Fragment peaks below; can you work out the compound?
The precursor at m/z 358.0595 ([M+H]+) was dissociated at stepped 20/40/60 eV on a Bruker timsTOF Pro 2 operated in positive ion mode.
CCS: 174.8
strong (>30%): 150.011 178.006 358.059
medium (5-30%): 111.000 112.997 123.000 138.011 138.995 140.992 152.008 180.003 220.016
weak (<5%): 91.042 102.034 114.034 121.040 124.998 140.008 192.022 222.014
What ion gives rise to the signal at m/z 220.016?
C11H7ClNO2+
Neutral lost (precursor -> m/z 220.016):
C6H6N2O2
Which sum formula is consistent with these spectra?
C17H12ClN3O4
RDBE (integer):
13
Q: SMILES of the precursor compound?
c1(C)onc(-c2ccccc2Cl)c1C(=O)Nc1ccccc1[N+](=O)[O-]
